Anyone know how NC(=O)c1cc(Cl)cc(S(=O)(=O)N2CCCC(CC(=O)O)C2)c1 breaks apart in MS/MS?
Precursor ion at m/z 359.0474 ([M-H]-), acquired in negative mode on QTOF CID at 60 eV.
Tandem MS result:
strong (>30%): 111.001 [C6H4Cl-] 142.086 [C7H12NO2-] 174.963 [C6H4ClO2S-] 189.974 [C6H5ClNO2S-]
medium (5-30%): 124.076 [C7H10NO-] 126.011 [C6H5ClN-] 154.007 [C7H5ClNO-] 162.060 [C6H12NO2S-] 272.049
weak (<5%): 63.963 [O2S-] 64.970 [HO2S-] 83.014 [C4H3O2-] 95.050 [C6H7O-] 121.982 125.986 126.995
CCS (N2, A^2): 174.8
